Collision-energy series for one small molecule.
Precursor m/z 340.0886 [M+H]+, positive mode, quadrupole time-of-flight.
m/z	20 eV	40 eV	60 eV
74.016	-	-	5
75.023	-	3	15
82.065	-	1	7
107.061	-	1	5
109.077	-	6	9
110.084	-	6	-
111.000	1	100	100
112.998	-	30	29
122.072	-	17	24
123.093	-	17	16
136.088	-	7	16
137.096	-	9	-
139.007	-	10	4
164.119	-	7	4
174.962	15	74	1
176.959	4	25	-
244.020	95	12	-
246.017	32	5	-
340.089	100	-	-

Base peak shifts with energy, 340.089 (C15H19ClN3O2S+) first, then 111.000 (C6H4Cl+) at the top of the ramp.
Question: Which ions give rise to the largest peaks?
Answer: 244.020 C10H11ClNO2S+, 174.962 C6H4ClO2S+, 136.088 C7H10N3+, 123.093 C7H11N2+, 122.072 C6H8N3+, 111.000 C6H4Cl+, 75.023 C6H3+
Question: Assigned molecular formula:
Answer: C15H18ClN3O2S
Question: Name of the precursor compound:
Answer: 4-[1-(4-chlorobenzenesulfonyl)pyrrolidin-2-yl]-1,5-dimethyl-1H-pyrazole
Question: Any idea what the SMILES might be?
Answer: Cc1c(C2CCCN2S(=O)(=O)c2ccc(Cl)cc2)cnn1C
